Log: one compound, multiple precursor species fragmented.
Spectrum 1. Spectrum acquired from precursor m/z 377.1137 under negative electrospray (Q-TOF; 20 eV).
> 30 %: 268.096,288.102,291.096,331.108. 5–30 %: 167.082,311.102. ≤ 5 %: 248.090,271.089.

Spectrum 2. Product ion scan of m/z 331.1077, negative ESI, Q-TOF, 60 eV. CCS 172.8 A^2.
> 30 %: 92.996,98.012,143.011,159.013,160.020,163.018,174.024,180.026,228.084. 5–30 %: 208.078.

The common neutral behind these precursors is 332.1155 from 377.1137 as [M+HCOO]-; 332.1150 from 331.1077 as [M-H]-.
1. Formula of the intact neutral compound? C15H16F4N2O2
2. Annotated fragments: from the [M+HCOO]- precursor, 331.108 C15H15F4N2O2-, 291.096 C15H13F2N2O2-, 288.102 C14H14F4NO-, 167.082 C8H11N2O2-
3. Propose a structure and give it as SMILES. NC(=O)CN(C(=O)c1ccc(F)c(C(F)(F)F)c1)C1CCCC1
